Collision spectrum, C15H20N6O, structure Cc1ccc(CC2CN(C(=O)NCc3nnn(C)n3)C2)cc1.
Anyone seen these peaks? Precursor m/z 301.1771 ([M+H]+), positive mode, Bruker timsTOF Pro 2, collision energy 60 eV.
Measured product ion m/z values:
145.1019 5 C11H13+
143.0859 21 C11H11+
142.0781 5 C11H10+
141.0706 6 C11H9+
130.0779 47 C10H10+
129.0702 59 C10H9+
128.0624 89 C10H8+
127.0547 20 C10H7+
117.0701 12 C9H9+
115.0548 51 C9H7+
105.0705 100 C8H9+
103.0548 14 C8H7+
91.0549 19 C7H7+
79.0547 15 C6H7+
77.0393 14 C6H5+
